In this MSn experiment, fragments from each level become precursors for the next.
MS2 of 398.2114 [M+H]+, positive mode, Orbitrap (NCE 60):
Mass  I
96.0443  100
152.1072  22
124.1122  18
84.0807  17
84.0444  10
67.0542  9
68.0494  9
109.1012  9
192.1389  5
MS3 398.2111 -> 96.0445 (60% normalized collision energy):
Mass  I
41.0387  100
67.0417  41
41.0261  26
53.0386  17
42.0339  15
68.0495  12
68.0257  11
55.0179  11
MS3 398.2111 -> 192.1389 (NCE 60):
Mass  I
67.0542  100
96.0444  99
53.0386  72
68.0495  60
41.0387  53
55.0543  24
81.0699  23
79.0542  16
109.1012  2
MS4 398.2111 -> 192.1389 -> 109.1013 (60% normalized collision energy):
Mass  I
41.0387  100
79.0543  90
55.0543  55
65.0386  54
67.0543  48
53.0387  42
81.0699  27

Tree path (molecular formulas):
C19H32N3O4S+ -(C14H26N2O3S)-> C5H6NO+
C19H32N3O4S+ -(C7H14N2O3S)-> C12H18NO+ -(C4H5NO)-> C8H13+
- Formula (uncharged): C19H31N3O4S
- Output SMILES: CC(C)C1C(=O)N(S(C)(=O)=O)C2CCN(C(=O)C=CCN3CCCCC3)C12
